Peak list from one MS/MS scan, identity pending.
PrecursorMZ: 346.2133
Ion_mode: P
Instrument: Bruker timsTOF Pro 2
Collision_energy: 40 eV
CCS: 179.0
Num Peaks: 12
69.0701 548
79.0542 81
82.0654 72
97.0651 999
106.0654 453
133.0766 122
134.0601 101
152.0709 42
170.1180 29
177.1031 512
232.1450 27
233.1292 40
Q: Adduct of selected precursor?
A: [M+H]+
Q: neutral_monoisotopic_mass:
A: 345.2052
Q: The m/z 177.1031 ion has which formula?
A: C10H13N2O+
Q: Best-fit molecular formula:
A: C19H27N3O3
Q: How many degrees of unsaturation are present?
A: 8
Q: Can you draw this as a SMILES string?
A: CCc1cccc(C(=O)N2CCOC(CNC(=O)C3(CC)CC3)C2)n1
Q: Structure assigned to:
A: 1-ethyl-N-{[4-(6-ethylpyridine-2-carbonyl)morpholin-2-yl]methyl}cyclopropane-1-carboxamide
